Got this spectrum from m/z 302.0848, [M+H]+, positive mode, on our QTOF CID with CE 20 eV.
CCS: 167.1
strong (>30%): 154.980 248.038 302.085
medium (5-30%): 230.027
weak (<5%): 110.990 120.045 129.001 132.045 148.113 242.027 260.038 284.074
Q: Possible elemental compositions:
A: C16H15NO3S (+0.9 ppm), C14H17F2NS2 (+1.6 ppm), C11H10F3N5O2 (-3.8 ppm), C17H8FN5 (+3.8 ppm), C10H17F2NO5S (-6.7 ppm); 46 CHNOPSFCl formulas within 10 ppm
Q: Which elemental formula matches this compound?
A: C16H15NO3S
Q: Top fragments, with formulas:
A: 248.038 C12H10NO3S+, 230.027 C12H8NO2S+, 154.980 C6H3O3S+, 110.990 C5H3OS+
Q: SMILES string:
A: O=C(O)c1ccc(C(=O)N(CC2CC2)c2ccccc2)s1
